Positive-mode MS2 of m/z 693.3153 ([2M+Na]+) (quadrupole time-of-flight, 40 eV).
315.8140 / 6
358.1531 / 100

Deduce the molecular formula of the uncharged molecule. C20H21N3O2
Identify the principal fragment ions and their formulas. 358.1531 C20H21N3NaO2+
